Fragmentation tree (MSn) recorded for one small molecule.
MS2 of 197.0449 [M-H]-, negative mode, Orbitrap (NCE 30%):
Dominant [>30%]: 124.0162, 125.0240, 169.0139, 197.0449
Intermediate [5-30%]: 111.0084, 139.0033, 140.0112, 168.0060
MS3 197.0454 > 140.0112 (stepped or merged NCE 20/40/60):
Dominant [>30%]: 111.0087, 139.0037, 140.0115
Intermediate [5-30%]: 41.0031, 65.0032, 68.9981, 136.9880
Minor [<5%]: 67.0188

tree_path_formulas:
C9H9O5- -(C3H5O)-> C6H4O4-
Chemical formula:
C9H10O5
In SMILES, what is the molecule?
CCOC(=O)c1cc(O)c(O)c(O)c1
Annotated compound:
Ethyl gallate
